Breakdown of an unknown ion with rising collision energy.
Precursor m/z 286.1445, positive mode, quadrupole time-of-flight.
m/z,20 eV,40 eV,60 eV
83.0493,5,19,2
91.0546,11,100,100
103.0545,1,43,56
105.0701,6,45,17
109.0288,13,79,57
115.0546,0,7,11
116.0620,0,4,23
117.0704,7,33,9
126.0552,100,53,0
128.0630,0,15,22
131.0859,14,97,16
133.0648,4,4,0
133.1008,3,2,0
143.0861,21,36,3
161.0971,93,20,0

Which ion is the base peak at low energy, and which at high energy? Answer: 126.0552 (C6H8NO2+) and 91.0546 (C7H7+), respectively.
How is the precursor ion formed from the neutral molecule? [M+H]+. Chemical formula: C17H19NO3. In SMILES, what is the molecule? o1ccc(C(=O)NC2(c3ccccc3)CCOCC2)c1C.
